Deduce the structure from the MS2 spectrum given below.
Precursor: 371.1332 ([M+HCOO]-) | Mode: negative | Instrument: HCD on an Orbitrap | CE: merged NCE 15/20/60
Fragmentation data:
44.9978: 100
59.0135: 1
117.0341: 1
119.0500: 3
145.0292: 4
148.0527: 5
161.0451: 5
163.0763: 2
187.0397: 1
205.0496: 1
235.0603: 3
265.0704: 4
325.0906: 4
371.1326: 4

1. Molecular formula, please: C16H22O7
2. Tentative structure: C=CCc1ccc(OC2OC(CO)C(O)C(O)C2O)c(OC)c1
3. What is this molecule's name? Eugenyl glucoside
4. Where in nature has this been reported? Sedum sarmentosum, Salvia officinalis, Helichrysum arenarium, Celosia argentea and 7 more
